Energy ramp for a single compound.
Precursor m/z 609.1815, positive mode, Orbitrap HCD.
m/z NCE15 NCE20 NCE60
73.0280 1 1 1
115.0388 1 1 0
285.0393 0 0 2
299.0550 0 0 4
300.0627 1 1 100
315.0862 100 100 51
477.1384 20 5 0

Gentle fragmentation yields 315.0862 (C17H15O6+) as the main ion, while stronger fragmentation makes 300.0627 (C16H12O6+) the main ion.
{"adduct": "[M+H]+", "formula": "C28H32O15", "class": "Phenylpropanoids and polyketides > Isoflavonoids", "smiles": "COc1ccc(-c2coc3cc(OC4OC(COC5OCC(O)C(O)C5O)C(O)C(O)C4O)c(OC)c(O)c3c2=O)cc1", "name": "Kakkalide", "main_family": "Fabaceae"}
